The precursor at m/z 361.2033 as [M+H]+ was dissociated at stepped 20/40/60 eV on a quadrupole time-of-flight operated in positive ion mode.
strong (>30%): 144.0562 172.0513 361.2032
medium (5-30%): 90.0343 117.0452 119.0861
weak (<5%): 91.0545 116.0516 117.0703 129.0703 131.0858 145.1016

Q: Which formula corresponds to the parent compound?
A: C22H24N4O
Q: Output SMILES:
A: CCc1ccc(C2CCN(C(=O)c3ccc(-c4ncn[nH]4)cc3)CC2)cc1
Q: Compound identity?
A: 4-(4-ethylphenyl)-1-[4-(1H-1,2,4-triazol-5-yl)benzoyl]piperidine
